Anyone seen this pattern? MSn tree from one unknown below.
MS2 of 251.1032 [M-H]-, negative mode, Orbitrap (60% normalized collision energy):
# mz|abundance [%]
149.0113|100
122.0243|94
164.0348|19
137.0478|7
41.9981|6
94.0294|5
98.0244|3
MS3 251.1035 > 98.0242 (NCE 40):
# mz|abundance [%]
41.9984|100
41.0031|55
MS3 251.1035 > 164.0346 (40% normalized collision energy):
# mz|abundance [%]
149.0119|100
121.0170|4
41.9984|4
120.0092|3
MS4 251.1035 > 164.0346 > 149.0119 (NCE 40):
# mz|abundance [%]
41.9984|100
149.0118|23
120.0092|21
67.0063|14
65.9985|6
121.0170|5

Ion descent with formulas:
C12H15N2O4- -(C8H11NO2)-> C4H4NO2-
C12H15N2O4- -(C4H9NO)-> C8H6NO3- -(CH3)-> C7H3NO3-
- Candidate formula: C12H16N2O4
- Propose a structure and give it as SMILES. COc1ccc(OC)c(NC(=O)CNC(C)=O)c1
